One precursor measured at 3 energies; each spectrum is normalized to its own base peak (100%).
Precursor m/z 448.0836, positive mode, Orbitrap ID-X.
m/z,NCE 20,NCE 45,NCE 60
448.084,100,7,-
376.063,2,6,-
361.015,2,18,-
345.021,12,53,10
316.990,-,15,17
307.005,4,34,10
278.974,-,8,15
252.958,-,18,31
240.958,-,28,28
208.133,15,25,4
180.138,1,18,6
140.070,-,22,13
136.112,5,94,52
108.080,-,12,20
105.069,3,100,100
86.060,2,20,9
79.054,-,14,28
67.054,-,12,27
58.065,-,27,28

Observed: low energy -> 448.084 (C18H22BrF3N3O2+) base peak; high energy -> 105.069 (C8H9+) base peak.
{"adduct": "[M+H]+", "fragments": "361.015 C14H13BrF3N2O+; 345.021 C14H13BrF3N2+; 316.990 C12H9BrF3N2+; 307.005 C11H11BrF3N2+; 278.974 C9H7BrF3N2+; 252.958 C7H5BrF3N2+; 240.958 C6H5BrF3N2+; 208.133 C12H18NO2+", "formula": "C18H21BrF3N3O2", "smiles": "CC1OC2(CC3CCC(C2)N3c2ncc(C(F)(F)F)cc2Br)CN(C)C1=O"}
